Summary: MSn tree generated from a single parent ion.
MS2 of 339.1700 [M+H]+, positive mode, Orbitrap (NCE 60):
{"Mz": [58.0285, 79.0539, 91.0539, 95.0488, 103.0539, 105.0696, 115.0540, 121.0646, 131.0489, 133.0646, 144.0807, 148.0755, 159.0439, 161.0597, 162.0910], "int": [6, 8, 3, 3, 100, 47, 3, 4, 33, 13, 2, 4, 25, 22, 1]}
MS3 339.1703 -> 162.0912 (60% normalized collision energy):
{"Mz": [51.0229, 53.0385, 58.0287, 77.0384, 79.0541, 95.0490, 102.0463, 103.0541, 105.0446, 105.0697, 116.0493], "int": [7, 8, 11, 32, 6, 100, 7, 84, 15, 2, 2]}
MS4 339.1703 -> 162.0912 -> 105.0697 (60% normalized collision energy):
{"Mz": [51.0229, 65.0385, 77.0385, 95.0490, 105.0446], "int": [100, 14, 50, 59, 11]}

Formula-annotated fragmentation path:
C20H23N2O3+ -(C10H11NO2)-> C10H12NO+ -(C2H3NO)-> C8H9+
Proposed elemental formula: C20H22N2O3
What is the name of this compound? N-{2-[3-(methylcarbamoyl)phenyl]ethyl}-3,4-dihydro-1H-2-benzopyran-5-carboxamide
Report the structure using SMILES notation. CNC(=O)c1cccc(CCNC(=O)c2cccc3c2CCOC3)c1
